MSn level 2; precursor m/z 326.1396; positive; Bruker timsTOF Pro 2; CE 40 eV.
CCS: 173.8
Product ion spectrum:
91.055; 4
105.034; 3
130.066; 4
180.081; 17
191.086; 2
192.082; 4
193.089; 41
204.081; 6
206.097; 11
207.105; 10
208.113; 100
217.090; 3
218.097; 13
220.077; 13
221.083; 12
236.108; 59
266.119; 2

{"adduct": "[M+H]+", "formula": "C19H19NO4", "smiles": "COCC(=O)OCC(=O)N1c2ccccc2CCc2ccccc21", "name": "2-{2-azatricyclo[9.4.0.0,3,8]pentadeca-1(15),3,5,7,11,13-hexaen-2-yl}-2-oxoethyl 2-methoxyacetate"}
